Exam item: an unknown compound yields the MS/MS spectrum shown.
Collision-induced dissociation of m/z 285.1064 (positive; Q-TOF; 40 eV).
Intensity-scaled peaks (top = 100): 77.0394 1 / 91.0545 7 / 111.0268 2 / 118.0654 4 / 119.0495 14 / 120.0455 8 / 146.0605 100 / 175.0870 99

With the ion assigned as [M+H]+, the free molecule has mass 285.1064 - 1.0073 = 284.0991.
Of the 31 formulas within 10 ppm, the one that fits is C16H16N2OS (+2.8 ppm, RDBE 10).
Product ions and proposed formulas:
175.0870 C10H11N2O+, loss of C6H6S
146.0605 C9H8NO+, loss of C7H9NS
120.0455 C7H6NO+, loss of C9H11NS
119.0495 C8H7O+, loss of C8H10N2S
91.0545 C7H7+, loss of C9H10N2OS
Substructure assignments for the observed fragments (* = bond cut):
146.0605 *CCOc1ccccc1C#N
120.0455 *Oc1ccccc1C#N
119.0495 *CCOc1ccccc1*
Final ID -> N#Cc1ccccc1OCCN1CCc2sccc2C1 | C16H16N2OS
